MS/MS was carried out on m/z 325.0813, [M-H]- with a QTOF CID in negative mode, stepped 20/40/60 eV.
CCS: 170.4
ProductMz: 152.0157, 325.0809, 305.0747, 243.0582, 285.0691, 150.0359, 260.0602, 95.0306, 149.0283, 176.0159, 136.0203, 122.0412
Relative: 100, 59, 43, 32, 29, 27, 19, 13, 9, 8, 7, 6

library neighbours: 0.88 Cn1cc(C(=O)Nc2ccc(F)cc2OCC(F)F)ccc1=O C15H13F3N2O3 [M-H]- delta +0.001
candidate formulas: C15H13F3N2O3 (+2.3 ppm), C13H10N8O3 (+3.0 ppm), C9H18N4O7S (-3.2 ppm); 80 CHNOPSFCl formulas within 10 ppm
formula: C15H13F3N2O3
fragments: 305.0747 C15H11F2N2O3-; 285.0691 C15H10FN2O3-; 260.0602 C13H9FN2O3-; 152.0157 C7H3FNO2-; 150.0359 C8H5FNO-
smiles: c1(=O)cc(C(=O)Nc2ccc(F)cc2OCC(F)F)ccn1C
name: N-[2-(2,2-difluoroethoxy)-4-fluorophenyl]-1-methyl-2-oxo-1,2-dihydropyridine-4-carboxamide
